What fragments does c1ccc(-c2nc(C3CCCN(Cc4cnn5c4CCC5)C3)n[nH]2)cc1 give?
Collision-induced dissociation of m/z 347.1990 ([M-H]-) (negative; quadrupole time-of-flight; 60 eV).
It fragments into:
Big peaks at m/z 170.072 [C10H8N3-].
Mid-size peaks at m/z 157.064 [C9H7N3-]; 158.073 [C9H8N3-]; 225.115 [C13H13N4-]; 227.130 [C13H15N4-].
Small peaks at m/z 183.079 [C11H9N3-]; 197.083 [C11H9N4-].
Collision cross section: 185.5
